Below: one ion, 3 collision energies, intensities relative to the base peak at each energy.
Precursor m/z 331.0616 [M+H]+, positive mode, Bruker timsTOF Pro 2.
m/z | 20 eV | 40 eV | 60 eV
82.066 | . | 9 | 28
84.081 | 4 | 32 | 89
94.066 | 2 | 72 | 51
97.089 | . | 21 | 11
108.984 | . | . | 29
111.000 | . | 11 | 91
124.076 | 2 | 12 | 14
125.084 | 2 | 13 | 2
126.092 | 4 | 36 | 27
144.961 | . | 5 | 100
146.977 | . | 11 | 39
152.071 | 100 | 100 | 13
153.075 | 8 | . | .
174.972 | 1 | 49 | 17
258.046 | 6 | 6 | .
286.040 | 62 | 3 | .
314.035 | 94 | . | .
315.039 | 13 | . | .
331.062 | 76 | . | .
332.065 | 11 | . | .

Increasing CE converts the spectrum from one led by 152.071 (C8H10NO2+) to one led by 144.961 (C6H3Cl2+).
State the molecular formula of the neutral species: C14H16Cl2N2O3. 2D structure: NC(=O)C1CCCN(C(=O)COc2ccc(Cl)cc2Cl)C1.
